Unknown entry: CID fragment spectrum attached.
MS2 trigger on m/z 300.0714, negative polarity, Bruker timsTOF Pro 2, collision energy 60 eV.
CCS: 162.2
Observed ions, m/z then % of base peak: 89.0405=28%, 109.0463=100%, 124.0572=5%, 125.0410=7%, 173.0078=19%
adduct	[M-H]-
neutral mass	301.0784
precursor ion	C13H15FNO4S-
fragments	173.0078 C7H6FO2S-; 109.0463 C7H6F-
formula	C13H16FNO4S
rdbe	6
groups	carboxylic acid; sulfonamide; benzene ring; pyrrolidine; aryl fluoride
name	rac-(3R,4R)-1-(3-fluoro-5-methylbenzenesulfonyl)-4-methylpyrrolidine-3-carboxylic acid
smiles	CC1CN(S(=O)(=O)c2cc(C)cc(F)c2)CC1C(=O)O
